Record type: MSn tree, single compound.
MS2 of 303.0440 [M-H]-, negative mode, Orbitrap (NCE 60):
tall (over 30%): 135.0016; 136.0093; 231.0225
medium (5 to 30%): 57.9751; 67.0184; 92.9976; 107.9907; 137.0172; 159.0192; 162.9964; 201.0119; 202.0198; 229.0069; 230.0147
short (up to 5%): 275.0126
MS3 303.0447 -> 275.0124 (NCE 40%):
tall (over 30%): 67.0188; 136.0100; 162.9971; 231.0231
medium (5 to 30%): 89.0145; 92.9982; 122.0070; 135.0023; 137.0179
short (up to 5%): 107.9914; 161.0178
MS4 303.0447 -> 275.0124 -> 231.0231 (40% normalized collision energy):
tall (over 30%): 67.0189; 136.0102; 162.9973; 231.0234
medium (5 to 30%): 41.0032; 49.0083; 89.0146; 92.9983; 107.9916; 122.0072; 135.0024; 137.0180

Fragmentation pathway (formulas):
C14H11N2O4S- -(C2H4)-> C12H7N2O4S- -(CO2)-> C11H7N2O2S-
Based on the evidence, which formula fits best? C14H12N2O4S
Elucidated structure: CCOC(=O)c1sc(NC(=O)c2ccco2)c(C#N)c1C
